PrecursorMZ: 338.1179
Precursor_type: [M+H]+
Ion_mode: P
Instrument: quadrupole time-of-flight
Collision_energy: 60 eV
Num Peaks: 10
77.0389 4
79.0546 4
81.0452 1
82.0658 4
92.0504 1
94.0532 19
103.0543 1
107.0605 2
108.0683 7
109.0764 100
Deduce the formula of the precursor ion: C15H20N3O4S+
Based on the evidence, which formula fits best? C15H19N3O4S
Substructures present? carboxylic acid; sulfonamide; benzene ring; pyrazole
Annotation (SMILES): CCc1cc(CNS(=O)(=O)c2cc(C(=O)O)cc(C)c2C)[nH]n1
